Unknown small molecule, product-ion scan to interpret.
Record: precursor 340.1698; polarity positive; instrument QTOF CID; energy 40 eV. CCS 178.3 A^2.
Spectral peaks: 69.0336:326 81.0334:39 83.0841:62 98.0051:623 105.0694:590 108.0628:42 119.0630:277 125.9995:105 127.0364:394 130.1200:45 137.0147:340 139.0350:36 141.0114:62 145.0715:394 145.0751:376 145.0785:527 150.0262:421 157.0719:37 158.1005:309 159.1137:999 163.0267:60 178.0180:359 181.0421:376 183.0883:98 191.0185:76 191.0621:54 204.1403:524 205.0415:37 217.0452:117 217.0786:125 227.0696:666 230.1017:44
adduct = [M+H]+
fragments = 217.0786 C12H13N2S+, 181.0421 C8H9N2OS+, 178.0180 C8H6N2OS+, 145.0751 C9H9N2+, 125.9995 C5H4NOS+, 105.0694 C8H9+, 98.0051 C4H4NS+, 69.0336 C4H5O+
formula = C16H25N3O3S
rdbe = 6
smiles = CC(C)NS(=O)(=O)c1cccnc1N1CCC(C2CCOC2)C1
name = 2-[3-(oxolan-3-yl)pyrrolidin-1-yl]-N-(propan-2-yl)pyridine-3-sulfonamide
